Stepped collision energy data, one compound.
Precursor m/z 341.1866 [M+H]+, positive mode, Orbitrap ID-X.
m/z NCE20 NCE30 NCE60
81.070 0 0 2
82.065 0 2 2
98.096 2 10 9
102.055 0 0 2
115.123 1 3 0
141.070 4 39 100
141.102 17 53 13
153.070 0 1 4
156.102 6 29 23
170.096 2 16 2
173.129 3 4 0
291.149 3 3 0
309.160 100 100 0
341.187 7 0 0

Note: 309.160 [C19H21N2O2+] is the top peak at low CE, replaced by 141.070 [C11H9+] once the energy is high.
{"formula": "C20H24N2O3", "smiles": "COC(=O)N1CCC(CNC(=O)Cc2cccc3ccccc23)CC1"}
